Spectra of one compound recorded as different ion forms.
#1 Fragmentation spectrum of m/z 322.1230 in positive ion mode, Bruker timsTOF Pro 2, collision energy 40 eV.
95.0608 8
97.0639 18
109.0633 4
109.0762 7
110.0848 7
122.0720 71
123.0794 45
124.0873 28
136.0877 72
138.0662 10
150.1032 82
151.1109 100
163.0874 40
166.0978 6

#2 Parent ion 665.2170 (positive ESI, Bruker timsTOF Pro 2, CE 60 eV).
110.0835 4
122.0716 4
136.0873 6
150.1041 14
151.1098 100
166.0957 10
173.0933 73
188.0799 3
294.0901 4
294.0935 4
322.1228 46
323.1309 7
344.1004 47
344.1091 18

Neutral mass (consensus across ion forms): 321.1157 from 322.1230 as [M+H]+; 321.1139 from 665.2170 as [2M+Na]+
1. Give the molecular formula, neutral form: C15H19N3O3S
2. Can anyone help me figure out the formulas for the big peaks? from the [M+H]+ precursor, 150.1032 C8H12N3+, 136.0877 C7H10N3+, 124.0873 C6H10N3+, 122.0720 C6H8N3+, 109.0633 C7H9O+
3. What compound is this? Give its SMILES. COc1cccc(S(=O)(=O)Cc2nnc(C3CCC3)n2C)c1
